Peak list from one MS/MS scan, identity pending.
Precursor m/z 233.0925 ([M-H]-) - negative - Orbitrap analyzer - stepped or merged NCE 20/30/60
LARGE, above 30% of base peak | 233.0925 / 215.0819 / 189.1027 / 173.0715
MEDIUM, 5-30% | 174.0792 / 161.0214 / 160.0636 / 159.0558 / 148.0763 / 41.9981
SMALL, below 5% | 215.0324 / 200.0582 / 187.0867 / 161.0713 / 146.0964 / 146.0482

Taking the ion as [M-H]-, the neutral mass is 233.0925 + 1.0073 = 234.0998 Da.
5 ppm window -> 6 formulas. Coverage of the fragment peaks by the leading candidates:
C7H15ClN6O +0.8 ppm, 8%
C6H15N6O2P +1.6 ppm, 44%
C12H14N2O3 -2.8 ppm, 95%
C12H14N2O3 (-2.8 ppm, RDBE 7) gives the best fit to the product ions.
What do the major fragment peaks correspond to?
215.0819 C12H11N2O2-, loss of water (H2O)
189.1027 C11H13N2O-, loss of carbon dioxide (CO2)
174.0792 C10H10N2O-, loss of C2H3O2
173.0715 C10H9N2O-, loss of acetic acid (C2H4O2)
160.0636 C9H8N2O-, loss of C3H5O2
Cleavage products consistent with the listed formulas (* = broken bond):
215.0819 *C(=O)CCc1c(C)nc2onc(C)c2c1C
189.1027 *CCc1c(C)nc2onc(C)c2c1C
174.0792 *Cc1c(C)nc2onc(C)c2c1C
173.0715 *Cc1c(C)nc2onc(C)c2c1C
Correct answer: Cc1nc2onc(C)c2c(C)c1CCC(=O)O with formula C12H14N2O3
